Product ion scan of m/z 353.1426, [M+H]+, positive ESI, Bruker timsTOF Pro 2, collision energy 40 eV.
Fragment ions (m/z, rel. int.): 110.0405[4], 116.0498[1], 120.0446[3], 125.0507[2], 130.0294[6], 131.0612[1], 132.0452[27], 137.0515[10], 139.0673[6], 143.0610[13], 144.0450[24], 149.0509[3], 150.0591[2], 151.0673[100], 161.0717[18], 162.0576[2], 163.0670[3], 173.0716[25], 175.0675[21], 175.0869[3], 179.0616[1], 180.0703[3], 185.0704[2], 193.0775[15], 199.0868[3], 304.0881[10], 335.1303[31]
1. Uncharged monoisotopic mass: 352.1336
2. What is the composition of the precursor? C19H18FN4O2+
3. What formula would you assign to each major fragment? 335.1303 C19H16FN4O+; 151.0673 C8H8FN2+; 144.0450 C9H6NO+
4. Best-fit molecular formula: C19H17FN4O2
5. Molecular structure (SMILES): c1cc(F)cc2c1N(Cc1nc3ccccc3c(=O)n1C)CCC(=O)N2
